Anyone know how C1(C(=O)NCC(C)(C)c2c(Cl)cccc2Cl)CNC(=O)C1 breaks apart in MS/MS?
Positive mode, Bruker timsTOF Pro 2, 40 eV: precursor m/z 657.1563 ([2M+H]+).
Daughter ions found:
High (> 30 %): 329.0819 183.1135 | Mid (5–30 %): 154.0876
Ion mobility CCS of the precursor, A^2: 243.3
